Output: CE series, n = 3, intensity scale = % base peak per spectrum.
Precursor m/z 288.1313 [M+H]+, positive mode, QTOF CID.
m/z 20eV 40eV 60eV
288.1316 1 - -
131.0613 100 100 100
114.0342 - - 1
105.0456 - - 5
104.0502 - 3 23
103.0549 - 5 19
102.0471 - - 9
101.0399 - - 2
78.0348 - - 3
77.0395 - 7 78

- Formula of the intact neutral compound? C16H15F2N3
- Which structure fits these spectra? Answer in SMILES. Fc1ccc(F)c(CCNCc2ccc3cn[nH]c3c2)c1
